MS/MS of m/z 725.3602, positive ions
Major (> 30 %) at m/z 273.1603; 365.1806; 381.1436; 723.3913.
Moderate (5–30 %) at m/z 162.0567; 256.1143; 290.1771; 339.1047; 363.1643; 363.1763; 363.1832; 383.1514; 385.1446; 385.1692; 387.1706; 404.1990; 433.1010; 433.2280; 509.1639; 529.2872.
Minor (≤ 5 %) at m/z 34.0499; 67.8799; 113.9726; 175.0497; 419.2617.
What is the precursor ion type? [2M+H]+
Neutral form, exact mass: 362.1761
Formula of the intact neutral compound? C20H27ClN2O2
Top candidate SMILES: O=C(CCc1ccccc1Cl)NC1CCN(C(=O)C2CCCCC2)C1
Instrument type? Bruker timsTOF Pro 2
Energy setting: stepped 20/40/60 eV
Collision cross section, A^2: 257.9
